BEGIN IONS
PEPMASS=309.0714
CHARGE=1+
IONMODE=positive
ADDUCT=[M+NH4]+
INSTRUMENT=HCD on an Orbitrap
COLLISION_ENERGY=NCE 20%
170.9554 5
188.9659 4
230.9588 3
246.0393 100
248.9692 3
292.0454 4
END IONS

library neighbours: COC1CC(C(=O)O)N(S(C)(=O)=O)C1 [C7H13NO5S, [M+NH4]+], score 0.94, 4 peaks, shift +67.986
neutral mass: 291.0377
formula: C11H11F2NO4S
precursor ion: C11H15F2N2O4S+
fragments: 292.0454 C11H12F2NO4S+, 246.0393 C10H10F2NO2S+
rdbe: 6
smiles: O=C(O)C1CCCN1S(=O)(=O)c1c(F)cccc1F
